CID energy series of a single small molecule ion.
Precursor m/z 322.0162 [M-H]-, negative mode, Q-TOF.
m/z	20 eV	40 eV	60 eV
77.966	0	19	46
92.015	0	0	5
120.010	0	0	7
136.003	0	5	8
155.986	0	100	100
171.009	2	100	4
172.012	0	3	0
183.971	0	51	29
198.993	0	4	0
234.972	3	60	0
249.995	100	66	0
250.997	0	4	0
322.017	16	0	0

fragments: 249.995 C8H9ClNO4S-; 77.966 NO2S-
formula: C11H14ClNO6S
name: 3-(2-chloro-4,5-dimethoxybenzenesulfonamido)propanoic acid
smiles: C(CC(=O)O)NS(=O)(=O)c1cc(OC)c(OC)cc1Cl
